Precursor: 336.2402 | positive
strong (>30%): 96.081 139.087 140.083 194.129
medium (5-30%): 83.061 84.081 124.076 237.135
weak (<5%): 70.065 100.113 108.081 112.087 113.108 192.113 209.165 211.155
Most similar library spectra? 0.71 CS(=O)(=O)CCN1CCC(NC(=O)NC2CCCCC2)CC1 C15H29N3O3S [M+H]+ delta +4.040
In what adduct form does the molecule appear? [M+H]+
Give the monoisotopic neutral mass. 335.2321
Suggest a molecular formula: C17H29N5O2
Give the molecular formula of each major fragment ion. 194.129 C10H16N3O+, 139.087 C7H11N2O+, 96.081 C6H10N+
Lost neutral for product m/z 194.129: C7H14N2O
Q: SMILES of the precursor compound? N#CCCNC(=O)CN1CCC(NC(=O)NC2CCCCC2)CC1
Which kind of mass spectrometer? Bruker timsTOF Pro 2
Energy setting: 40 eV
Collision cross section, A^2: 187.9
